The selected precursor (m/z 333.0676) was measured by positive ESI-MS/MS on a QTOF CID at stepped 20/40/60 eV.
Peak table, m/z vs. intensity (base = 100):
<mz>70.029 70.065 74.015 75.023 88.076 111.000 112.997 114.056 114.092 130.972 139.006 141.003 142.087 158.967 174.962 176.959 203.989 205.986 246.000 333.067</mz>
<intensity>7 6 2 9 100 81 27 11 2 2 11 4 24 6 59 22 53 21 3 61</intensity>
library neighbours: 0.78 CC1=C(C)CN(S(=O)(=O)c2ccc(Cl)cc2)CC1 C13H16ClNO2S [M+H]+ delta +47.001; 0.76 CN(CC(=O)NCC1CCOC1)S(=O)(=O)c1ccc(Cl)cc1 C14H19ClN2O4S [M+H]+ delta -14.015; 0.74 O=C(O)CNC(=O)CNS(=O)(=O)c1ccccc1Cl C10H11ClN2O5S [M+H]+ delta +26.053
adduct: [M+H]+
neutral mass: 332.0598
candidate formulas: C21H13ClO2 (-0.3 ppm), C10H12N4O9 (-0.3 ppm), C13H17ClN2O4S (+1.7 ppm); 102 CHNOPSFCl formulas within 10 ppm
formula: C13H17ClN2O4S
precursor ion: C13H18ClN2O4S+
name: 2-chloro-N-[3-(morpholin-4-yl)-3-oxopropyl]benzene-1-sulfonamide
smiles: c1(S(=O)(=O)NCCC(=O)N2CCOCC2)ccccc1Cl
